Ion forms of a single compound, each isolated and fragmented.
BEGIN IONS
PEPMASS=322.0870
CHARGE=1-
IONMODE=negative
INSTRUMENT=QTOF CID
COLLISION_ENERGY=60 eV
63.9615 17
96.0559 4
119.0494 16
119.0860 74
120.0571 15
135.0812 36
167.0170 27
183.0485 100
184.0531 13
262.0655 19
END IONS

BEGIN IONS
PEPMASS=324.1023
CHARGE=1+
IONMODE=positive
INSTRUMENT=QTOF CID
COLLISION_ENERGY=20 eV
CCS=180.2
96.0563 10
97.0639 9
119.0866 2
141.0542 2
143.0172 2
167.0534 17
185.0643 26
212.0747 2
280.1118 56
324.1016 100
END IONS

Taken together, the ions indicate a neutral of 323.0943 from 322.0870 as [M-H]-; 323.0950 from 324.1023 as [M+H]+.
Question: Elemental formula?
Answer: C14H17N3O4S
Question: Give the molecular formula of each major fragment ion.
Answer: from the [M-H]- precursor, 262.0655 C12H12N3O2S-; 183.0485 C9H11O2S-; 167.0170 C8H7O2S-; 119.0860 C9H11-; 63.9615 O2S-
Question: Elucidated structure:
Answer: CC(C)c1cccc(S(=O)(=O)Nc2cnn(C)c2C(=O)O)c1
